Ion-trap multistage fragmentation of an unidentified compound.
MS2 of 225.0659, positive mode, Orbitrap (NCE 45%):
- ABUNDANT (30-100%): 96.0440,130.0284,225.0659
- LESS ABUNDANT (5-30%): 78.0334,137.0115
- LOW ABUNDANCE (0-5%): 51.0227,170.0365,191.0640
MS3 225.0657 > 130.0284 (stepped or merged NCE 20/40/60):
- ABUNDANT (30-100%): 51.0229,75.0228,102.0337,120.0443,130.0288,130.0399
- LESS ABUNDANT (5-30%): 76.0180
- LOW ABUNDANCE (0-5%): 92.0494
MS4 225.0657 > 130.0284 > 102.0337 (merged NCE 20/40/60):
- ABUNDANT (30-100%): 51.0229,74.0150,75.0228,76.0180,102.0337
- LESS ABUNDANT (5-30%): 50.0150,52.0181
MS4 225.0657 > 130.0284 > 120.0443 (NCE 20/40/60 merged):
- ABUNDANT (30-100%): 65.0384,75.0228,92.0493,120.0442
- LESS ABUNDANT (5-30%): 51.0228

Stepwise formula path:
C13H9N2O2+ -(C5H5NO)-> C8H4NO+ -(CO)-> C7H4N+
Question: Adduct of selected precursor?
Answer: [M+H-H2O]+
Question: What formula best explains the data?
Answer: C13H10N2O3
Question: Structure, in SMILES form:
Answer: OC(=O)c1ccccc1C(=O)Nc1ccccn1
Question: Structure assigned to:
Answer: 2-[(pyridin-2-yl)carbamoyl]benzoic acid
